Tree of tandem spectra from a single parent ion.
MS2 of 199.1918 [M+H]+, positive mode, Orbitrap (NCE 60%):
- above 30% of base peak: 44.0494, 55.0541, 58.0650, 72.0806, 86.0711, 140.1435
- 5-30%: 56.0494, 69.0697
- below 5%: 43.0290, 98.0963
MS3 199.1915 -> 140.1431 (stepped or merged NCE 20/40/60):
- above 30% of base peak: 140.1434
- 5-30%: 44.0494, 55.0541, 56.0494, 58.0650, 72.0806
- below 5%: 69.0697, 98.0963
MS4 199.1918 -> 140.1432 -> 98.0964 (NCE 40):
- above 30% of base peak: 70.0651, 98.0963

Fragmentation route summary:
C10H23N4+ -(CH5N3)-> C9H18N+ -(C3H6)-> C6H12N+
Anyone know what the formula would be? C10H22N4. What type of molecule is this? Organic nitrogen compounds > Organonitrogen compounds > Guanidines. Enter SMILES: NC(N)=NCCN1CCCCCCC1. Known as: guanethidine sulfate.
